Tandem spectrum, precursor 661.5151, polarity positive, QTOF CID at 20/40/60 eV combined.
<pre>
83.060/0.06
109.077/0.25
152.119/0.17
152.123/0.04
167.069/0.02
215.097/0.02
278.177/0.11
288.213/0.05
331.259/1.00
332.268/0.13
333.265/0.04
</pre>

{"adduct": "[2M+H]+", "neutral_mass": "330.2532", "formula": "C18H30N6", "fragments": "331.259 C18H31N6+, 152.119 C8H14N3+, 109.077 C6H9N2+, 83.060 C4H7N2+", "smiles": "CCn1cc(CN(C)CC2CCCN(C)C2c2cncn2C)cn1"}
